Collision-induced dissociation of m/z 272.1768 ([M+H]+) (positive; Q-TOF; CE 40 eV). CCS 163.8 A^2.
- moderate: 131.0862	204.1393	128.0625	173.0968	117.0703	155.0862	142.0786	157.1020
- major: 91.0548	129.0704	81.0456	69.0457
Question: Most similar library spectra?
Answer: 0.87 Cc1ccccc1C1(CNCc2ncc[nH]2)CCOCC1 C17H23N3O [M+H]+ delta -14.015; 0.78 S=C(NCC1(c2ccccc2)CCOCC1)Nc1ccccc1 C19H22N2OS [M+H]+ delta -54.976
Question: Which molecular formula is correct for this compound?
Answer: C16H21N3O
Question: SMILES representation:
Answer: c1ccc(C2(CNCc3ncc[nH]3)CCOCC2)cc1
